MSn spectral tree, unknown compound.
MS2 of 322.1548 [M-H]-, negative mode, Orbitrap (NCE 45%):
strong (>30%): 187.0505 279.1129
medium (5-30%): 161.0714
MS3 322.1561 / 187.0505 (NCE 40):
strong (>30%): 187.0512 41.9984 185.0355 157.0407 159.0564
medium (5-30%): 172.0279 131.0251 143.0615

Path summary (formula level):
C19H20N3O2-, minus C9H13N gives C10H7N2O2-
MolecularFormula:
C19H21N3O2
SMILES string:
c1ccc(C(=O)Nc2ccc3c(c2)CCC(=O)N3)c(CCNC)c1
